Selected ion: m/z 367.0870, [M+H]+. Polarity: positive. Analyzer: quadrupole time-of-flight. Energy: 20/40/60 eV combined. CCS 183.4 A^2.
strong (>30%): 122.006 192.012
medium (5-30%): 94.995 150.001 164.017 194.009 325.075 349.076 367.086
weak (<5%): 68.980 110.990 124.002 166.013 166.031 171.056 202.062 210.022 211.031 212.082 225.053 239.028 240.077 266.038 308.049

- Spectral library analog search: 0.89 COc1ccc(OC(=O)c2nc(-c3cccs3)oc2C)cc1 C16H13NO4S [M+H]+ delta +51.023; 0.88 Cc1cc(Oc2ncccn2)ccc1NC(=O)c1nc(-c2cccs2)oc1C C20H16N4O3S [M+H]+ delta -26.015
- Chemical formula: C18H14N4O3S
- Assign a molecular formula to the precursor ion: C18H15N4O3S+
- Assign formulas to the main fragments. 349.076 C18H13N4O2S+; 192.012 C9H6NO2S+; 164.017 C8H6NOS+; 150.001 C7H4NOS+; 122.006 C6H4NS+
- Determine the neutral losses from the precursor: H2O (water) to 349.076
- Sum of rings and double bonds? 14
- Canonical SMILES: Cc1nnc(-c2ccccc2NC(=O)c2nc(-c3cccs3)oc2C)o1
